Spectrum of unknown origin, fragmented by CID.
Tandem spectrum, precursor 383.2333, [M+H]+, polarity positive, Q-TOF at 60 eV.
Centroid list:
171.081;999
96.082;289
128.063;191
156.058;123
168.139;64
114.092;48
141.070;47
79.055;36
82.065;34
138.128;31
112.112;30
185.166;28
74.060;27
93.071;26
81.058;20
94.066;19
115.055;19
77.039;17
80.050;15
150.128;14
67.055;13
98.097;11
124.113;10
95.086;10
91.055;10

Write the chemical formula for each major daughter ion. 171.081 C12H11O+; 168.139 C10H18NO+; 156.058 C11H8O+; 128.063 C10H8+; 96.082 C6H10N+. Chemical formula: C23H30N2O3. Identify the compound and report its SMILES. COc1ccc2cccc(CC(=O)N3CCC(C4CC(N)CCO4)CC3)c2c1.
